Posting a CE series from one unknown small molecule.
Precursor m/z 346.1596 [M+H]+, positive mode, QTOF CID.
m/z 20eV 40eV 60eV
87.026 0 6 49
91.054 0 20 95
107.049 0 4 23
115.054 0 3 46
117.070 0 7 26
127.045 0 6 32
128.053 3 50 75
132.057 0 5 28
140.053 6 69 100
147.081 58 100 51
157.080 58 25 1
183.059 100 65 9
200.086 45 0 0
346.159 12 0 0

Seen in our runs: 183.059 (C8H11N2OS+) tops the low-energy scan, 140.053 (C7H10NS+) tops the high-energy scan.
{"formula": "C18H23N3O2S", "smiles": "COc1cccc2c1CCC2NC(=O)NCCc1nc(C)c(C)s1"}
